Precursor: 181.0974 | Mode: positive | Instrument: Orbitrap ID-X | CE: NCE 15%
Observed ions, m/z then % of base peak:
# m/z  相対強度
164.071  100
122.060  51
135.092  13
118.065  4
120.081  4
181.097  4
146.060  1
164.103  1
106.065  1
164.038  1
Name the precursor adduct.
[M+H]+
Give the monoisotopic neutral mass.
180.0899
Elemental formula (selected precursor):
C9H13N2O2+
Note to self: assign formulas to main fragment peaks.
164.071 C9H10NO2+; 135.092 C8H11N2+; 118.065 C8H8N+
Write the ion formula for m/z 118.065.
C8H8N+
Neutral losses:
H3N (ammonia) to 164.071, CH2O2 (formic acid (or H2O + CO)) to 135.092
Diagnostic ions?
120.081 = phenylalanine immonium
What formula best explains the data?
C9H12N2O2
Ring/double-bond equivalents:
5
Which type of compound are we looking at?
Amino acids, peptides, and analogues
Which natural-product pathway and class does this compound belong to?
Amino acids and Peptides; Small peptides
Functional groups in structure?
carboxylic acid; primary amine; aniline nitrogen; benzene ring
What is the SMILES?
Nc1ccc(CC(N)C(=O)O)cc1
Library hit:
4-Amino-L-Phenylalanine
